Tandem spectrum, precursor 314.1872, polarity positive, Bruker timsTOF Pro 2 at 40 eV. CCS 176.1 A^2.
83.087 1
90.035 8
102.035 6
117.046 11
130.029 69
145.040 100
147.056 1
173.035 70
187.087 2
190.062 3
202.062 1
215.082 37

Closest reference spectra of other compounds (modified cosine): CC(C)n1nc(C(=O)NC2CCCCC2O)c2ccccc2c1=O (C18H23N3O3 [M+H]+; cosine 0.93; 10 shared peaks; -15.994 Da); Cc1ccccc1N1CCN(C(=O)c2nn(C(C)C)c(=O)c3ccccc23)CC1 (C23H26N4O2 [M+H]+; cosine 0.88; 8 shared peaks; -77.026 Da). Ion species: [M+H]+. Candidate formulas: C18H23N3O2 (+2.9 ppm), C12H25F2N3O4 (-4.4 ppm), C11H20FN9O (+7.8 ppm), C23H23N (-10.0 ppm); 26 CHNOPSFCl formulas within 10 ppm. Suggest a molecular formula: C18H23N3O2. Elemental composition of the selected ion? C18H24N3O2+. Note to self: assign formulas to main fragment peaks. 173.035 C9H5N2O2+, 145.040 C8H5N2O+, 130.029 C8H4NO+. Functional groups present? amide; benzene ring; pyrrolidine. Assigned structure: CC(C)n1nc(C(=O)N2CCCC2(C)C)c2ccccc2c1=O.
